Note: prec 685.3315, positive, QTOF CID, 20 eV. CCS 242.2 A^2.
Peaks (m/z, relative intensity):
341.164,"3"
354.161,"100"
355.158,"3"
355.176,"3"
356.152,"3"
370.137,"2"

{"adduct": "[2M+Na]+", "formula": "C18H25N3OS", "fragments": "354.161 C18H25N3NaOS+"}
